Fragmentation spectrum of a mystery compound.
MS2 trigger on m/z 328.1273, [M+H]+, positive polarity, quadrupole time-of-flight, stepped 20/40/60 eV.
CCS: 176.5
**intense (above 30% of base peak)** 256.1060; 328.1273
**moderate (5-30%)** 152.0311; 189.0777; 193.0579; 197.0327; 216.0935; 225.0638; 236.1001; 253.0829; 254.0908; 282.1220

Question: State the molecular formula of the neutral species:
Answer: C15H16F3N3O2
Question: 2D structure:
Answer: CC(O)C(=O)N1CCN(c2ccc(C(F)(F)F)c(C#N)c2)CC1
